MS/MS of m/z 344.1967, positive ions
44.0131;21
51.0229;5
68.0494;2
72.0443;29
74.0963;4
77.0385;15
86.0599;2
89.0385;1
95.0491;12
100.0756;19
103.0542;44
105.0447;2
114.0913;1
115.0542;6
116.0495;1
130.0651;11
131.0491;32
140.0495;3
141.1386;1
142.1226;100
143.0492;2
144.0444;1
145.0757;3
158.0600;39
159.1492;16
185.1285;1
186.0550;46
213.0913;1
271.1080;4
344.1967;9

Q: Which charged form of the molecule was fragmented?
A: [M+H]+
Q: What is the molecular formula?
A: C19H25N3O3
Q: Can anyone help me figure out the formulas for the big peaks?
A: 186.0550 C11H8NO2+; 158.0600 C10H8NO+; 142.1226 C8H16NO+; 72.0443 C3H6NO+; 44.0131 CH2NO+
Q: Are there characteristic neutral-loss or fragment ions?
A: 77.0385 = phenyl
Q: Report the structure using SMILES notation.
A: CCN(CC)C(=O)CCCNC(=O)Cc1cc2ccccc2c(=O)[nH]1
Q: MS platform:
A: Orbitrap ID-X, MSn scans merged into one pseudo-MS2
Q: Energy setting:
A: merged NCE 15/20/30/40/60
